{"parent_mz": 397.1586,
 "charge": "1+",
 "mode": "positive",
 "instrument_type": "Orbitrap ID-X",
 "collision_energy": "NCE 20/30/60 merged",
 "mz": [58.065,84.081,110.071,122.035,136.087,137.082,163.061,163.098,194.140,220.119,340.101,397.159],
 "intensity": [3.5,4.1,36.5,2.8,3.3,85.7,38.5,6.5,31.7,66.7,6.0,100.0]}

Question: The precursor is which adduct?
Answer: [M+H]+
Question: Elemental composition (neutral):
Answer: C17H19F3N6O2
Question: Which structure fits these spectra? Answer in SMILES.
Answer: CN1CCN(c2cc(NC(=O)Nc3ccc(OC(F)(F)F)cc3)ncn2)CC1
